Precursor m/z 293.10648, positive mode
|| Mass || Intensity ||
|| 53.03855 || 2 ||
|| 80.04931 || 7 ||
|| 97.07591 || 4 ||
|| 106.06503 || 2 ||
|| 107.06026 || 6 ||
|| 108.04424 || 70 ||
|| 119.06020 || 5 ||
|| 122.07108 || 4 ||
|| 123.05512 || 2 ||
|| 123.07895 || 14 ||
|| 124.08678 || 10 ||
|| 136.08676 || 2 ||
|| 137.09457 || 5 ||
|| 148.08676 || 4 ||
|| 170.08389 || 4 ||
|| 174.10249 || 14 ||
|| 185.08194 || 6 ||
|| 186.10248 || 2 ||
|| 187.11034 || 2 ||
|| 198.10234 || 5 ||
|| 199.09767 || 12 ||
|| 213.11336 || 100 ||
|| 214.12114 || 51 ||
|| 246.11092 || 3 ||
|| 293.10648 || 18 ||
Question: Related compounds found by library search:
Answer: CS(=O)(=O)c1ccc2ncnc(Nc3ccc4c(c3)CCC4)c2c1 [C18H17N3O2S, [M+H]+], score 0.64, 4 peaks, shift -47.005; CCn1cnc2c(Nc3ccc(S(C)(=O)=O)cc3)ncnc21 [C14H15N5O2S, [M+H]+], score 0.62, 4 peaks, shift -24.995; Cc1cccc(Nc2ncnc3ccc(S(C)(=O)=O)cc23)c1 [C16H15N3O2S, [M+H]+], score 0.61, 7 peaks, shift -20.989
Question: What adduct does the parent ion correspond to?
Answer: [M+H]+
Question: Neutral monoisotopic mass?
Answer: 292.0994
Question: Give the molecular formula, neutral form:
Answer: C13H16N4O2S
Question: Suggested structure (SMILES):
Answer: CCc1cc(NCc2ccc(S(C)(=O)=O)nc2)ncn1
Question: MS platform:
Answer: Orbitrap ID-X
Question: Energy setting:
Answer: 45% (normalized)
